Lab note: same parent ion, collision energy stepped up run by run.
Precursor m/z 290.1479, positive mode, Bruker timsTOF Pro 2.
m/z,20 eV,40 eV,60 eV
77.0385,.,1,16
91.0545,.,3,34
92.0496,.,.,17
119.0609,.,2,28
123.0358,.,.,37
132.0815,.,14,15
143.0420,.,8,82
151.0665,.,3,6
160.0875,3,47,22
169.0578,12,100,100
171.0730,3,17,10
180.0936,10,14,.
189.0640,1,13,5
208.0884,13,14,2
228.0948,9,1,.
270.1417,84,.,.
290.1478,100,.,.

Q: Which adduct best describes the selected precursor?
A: [M+H]+
Q: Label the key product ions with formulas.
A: 270.1417 C13H18F2N3O+; 208.0884 C10H11FN3O+; 189.0640 C8H8F3N2+; 171.0730 C8H9F2N2+; 143.0420 C6H5F2N2+; 123.0358 C6H4FN2+; 119.0609 C7H7N2+; 92.0496 C6H6N+
Q: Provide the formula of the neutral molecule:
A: C13H18F3N3O
Q: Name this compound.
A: N-methyl-N-(propan-2-yl)-3-(trifluoromethyl)-4,5,6,7-tetrahydro-1H-indazole-5-carboxamide
Q: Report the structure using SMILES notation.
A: CC(C)N(C)C(=O)C1CCc2[nH]nc(C(F)(F)F)c2C1
